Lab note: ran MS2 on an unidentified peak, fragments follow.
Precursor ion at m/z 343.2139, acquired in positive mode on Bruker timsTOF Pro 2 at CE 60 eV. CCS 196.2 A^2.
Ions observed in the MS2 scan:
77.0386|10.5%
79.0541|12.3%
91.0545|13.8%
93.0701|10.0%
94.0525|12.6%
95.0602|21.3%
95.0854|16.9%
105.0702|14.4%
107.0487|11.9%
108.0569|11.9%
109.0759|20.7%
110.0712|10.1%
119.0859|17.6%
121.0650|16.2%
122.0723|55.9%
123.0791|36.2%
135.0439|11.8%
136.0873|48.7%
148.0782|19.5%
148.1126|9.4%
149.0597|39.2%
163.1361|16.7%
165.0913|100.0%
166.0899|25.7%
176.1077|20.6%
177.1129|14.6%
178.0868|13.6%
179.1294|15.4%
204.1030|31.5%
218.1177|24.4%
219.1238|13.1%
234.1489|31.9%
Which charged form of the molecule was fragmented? [M+H]+. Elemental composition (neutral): C19H26N4O2. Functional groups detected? amide, aniline nitrogen, piperazine, furan, pyrimidine. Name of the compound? 4-[4-(5-tert-butyl-2-methylfuran-3-carbonyl)piperazin-1-yl]-2-methylpyrimidine. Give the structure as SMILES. Cc1nccc(N2CCN(C(=O)c3cc(C(C)(C)C)oc3C)CC2)n1.
